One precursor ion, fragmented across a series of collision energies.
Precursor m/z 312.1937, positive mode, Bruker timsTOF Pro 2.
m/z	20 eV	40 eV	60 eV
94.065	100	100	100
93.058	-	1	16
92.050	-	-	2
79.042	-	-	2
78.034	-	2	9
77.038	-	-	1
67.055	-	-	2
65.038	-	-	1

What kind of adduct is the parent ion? [M+H]+
Formula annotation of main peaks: 94.065 C6H8N+, 93.058 C6H7N+
Write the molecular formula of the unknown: C16H21N7
What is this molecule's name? 1-[(1-methyl-1H-pyrrol-3-yl)methyl]-4-{2-methyl-[1,2,4]triazolo[1,5-a]pyrazin-5-yl}piperazine
Deduced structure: c1c(CN2CCN(c3cncc4nc(C)nn34)CC2)ccn1C
